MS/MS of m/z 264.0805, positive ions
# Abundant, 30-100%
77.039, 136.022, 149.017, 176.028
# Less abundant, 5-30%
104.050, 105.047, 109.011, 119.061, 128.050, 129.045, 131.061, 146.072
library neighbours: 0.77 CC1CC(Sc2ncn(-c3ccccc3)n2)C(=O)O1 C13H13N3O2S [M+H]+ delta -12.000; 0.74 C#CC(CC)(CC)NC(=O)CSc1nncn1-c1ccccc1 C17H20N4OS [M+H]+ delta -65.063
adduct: [M+H]+
formula: C12H13N3O2S
fragments: 176.028 C8H6N3S+, 146.072 C8H8N3+, 129.045 C8H5N2+, 77.039 C6H5+
groups: ester; thioether; benzene ring
smiles: CCOC(=O)CSc1ncn(-c2ccccc2)n1
instrument: Bruker timsTOF Pro 2
collision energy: 60 eV
ccs: 157.0
